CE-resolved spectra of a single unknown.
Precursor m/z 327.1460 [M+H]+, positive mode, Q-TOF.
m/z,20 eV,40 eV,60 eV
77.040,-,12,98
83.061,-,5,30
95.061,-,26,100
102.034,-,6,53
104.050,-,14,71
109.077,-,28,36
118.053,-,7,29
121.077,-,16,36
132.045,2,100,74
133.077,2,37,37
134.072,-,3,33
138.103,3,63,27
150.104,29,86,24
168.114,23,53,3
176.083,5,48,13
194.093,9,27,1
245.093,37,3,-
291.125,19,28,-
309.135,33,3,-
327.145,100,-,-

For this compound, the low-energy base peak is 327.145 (C17H19N4O3+) and the high-energy base peak is 95.061 (C5H7N2+).
1. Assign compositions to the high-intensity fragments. 309.135 C17H17N4O2+; 291.125 C17H15N4O+; 245.093 C13H13N2O3+; 194.093 C9H12N3O2+; 176.083 C9H10N3O+; 168.114 C8H14N3O+; 150.104 C8H12N3+; 138.103 C7H12N3+
2. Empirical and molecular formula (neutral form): C17H18N4O3
3. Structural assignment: Cn1nccc1C1OCCC1NC(=O)Cc1noc2ccccc12
